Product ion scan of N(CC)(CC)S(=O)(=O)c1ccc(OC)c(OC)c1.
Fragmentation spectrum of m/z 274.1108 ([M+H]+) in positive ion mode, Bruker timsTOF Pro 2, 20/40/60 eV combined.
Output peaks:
peak_mz: 66.047 72.081 77.039 79.055 92.026 94.042 107.013 121.029 122.036 137.060 153.055 201.022
I: 9 10 40 11 11 18 9 9 14 100 32 63
annotation: - [C4H10N+] [C6H5+] [C6H7+] [C6H4O+] [C6H6O+] - [C7H5O2+] [C7H6O2+] [C8H9O2+] - [C8H9O4S+]
